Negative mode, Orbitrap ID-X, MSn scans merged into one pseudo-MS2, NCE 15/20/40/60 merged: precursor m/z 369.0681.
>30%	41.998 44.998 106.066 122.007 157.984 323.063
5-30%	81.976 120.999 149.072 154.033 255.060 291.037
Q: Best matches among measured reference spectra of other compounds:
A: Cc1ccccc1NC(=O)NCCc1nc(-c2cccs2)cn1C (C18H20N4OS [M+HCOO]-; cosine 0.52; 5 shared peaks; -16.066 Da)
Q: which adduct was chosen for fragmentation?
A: [M+HCOO]-
Q: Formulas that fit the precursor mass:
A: C15H17ClN2O2S (-0.1 ppm), C12H21Cl2F3S (+1.8 ppm), C11H20Cl2F2O4 (-2.4 ppm), C10H20ClF3N2S2 (-2.9 ppm), C10H17ClF4N2OS (+3.9 ppm); 47 CHNOPSFCl formulas within 5 ppm
Q: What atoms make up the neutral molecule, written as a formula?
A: C15H17ClN2O2S
Q: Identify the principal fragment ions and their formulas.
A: 323.063 C15H16ClN2O2S-; 157.984 C6H5ClNS-; 122.007 C6H4NS-; 106.066 C7H8N-; 41.998 CNO-
Q: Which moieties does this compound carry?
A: methoxy; urea; benzene ring; thiophene; aryl chloride
Q: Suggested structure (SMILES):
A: COC(CNC(=O)Nc1ccccc1C)c1ccc(Cl)s1
